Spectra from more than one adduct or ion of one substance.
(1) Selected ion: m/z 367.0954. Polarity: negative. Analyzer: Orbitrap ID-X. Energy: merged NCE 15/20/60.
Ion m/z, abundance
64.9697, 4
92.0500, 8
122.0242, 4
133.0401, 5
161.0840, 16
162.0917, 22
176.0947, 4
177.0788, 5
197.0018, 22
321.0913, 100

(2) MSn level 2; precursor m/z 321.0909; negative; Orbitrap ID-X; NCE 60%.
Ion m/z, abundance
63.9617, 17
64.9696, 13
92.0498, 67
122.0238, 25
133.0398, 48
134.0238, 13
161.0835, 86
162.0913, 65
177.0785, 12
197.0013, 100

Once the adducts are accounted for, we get 322.0972 from 367.0954 as [M+HCOO]-; 322.0982 from 321.0909 as [M-H]-.
- Neutral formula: C15H18N2O4S
- Dominant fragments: from the [M+HCOO]- precursor, 321.0913 C15H17N2O4S-, 197.0018 C7H5N2O3S-, 162.0917 C10H12NO-, 161.0840 C10H11NO-, 92.0500 C6H6N-
- Identify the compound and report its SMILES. CCCC(=O)Nc1ccc(S(=O)(=O)NCc2ccco2)cc1
